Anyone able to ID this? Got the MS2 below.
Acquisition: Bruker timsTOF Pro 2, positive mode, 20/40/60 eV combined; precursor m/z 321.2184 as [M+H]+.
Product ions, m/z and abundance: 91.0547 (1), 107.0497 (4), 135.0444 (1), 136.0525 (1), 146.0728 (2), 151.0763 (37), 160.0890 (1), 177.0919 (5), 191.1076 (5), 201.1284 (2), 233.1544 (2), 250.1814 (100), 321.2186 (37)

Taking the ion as [M+H]+, the neutral mass is 321.2184 - 1.0073 = 320.2111 Da.
Only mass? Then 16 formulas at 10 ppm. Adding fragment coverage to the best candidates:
C18H28N2O3 +3.5 ppm, 99%
C13H29ClN6O +6.2 ppm, 87%
C11H25FN8O2 +8.3 ppm, 70%
The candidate C18H28N2O3 wins on explained fragment intensity; error +3.5 ppm, RDBE 6.
Peak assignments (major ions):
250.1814 C15H24NO2+, loss of C3H5NO
191.1076 C12H15O2+, loss of C6H14N2O
177.0919 C11H13O2+, loss of C7H16N2O
151.0763 C9H11O2+, loss of C9H18N2O
107.0497 C7H7O+, loss of C11H22N2O2; hydroxybenzyl
Substructures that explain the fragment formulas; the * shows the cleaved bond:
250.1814 *N1CCCCC1CCc1ccc(OC)c(OC)c1
191.1076 *CC(*)CCc1ccc(OC)c(OC)c1
177.0919 *C(*)CCc1ccc(OC)c(OC)c1
151.0763 *Cc1ccc(OC)c(OC)c1
Annotation: COc1ccc(CCC2CCCCN2C(=O)C(C)N)cc1OC, C18H28N2O3
